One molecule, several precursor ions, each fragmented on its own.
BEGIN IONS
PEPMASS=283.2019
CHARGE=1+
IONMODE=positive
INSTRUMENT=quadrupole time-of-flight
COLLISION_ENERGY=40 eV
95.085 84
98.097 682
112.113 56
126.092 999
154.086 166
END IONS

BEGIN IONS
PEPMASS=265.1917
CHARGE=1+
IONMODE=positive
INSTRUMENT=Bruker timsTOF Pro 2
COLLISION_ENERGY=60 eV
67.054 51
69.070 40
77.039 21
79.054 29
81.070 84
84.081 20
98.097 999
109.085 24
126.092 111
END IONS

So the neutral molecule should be 282.1946 from 283.2019 as [M+H]+; 282.1950 from 265.1917 as [M+H-H2O]+.
1. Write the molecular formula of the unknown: C15H26N2O3
2. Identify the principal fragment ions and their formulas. from the [M+H-H2O]+ precursor, 126.092 C7H12NO+; 98.097 C6H12N+; 81.070 C6H9+; 69.070 C5H9+; 67.054 C5H7+
3. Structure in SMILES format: O=C(CN1CCCCCC1=O)NCC1CCCCC1O
4. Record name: N-[(2-hydroxycyclohexyl)methyl]-2-(2-oxoazepan-1-yl)acetamide
